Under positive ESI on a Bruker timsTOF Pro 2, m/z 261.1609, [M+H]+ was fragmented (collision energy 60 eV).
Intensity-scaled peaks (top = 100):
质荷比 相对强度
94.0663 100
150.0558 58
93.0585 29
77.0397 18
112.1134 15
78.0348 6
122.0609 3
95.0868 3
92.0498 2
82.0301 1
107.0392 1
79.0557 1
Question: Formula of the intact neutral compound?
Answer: C15H20N2O2
Question: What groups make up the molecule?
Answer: amide; pyridine; pyrrolidine
Question: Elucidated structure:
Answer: Cc1cc(C)c(C(=O)N2CC3CCCC3C2)c(=O)[nH]1
Question: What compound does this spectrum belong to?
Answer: 4,6-dimethyl-3-{octahydrocyclopenta[c]pyrrole-2-carbonyl}-1,2-dihydropyridin-2-one
